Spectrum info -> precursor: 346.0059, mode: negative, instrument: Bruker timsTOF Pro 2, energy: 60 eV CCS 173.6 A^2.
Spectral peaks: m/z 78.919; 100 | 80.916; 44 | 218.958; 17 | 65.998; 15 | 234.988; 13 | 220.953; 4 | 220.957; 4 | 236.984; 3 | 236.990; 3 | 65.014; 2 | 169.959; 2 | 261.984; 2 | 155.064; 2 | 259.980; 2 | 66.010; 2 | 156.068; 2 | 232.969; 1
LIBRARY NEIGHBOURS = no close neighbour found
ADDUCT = [M-H]-
NEUTRAL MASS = 347.0130
FORMULA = C12H10BrN7O
SMILES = n1cc(C(=O)Nc2nnn[nH]2)c(C)n1-c1cccc(Br)c1
